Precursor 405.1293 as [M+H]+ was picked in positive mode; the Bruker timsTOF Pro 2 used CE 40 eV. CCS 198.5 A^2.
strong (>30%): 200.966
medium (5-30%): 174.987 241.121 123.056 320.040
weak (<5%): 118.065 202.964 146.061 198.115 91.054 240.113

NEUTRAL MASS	404.1212
PRECURSOR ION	C19H26BrN4O+
FRAGMENTS	320.040 C14H15BrN3O+; 241.121 C14H15N3O+; 200.966 C6H6BrN2O+; 174.987 C5H8BrN2+; 123.056 C6H7N2O+; 118.065 C8H8N+
NEUTRAL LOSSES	C5H11N (piperidine) to 320.040
DIAGNOSTIC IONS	91.054 = benzyl/tropylium
FORMULA	C19H25BrN4O
RDBE	9
GROUPS	amide, tertiary amine, benzene ring, piperidine, pyrazole, aryl bromide
NAME	4-bromo-1,3-dimethyl-N-({4-[(piperidin-1-yl)methyl]phenyl}methyl)-1H-pyrazole-5-carboxamide
SMILES	Cc1nn(C)c(C(=O)NCc2ccc(CN3CCCCC3)cc2)c1Br
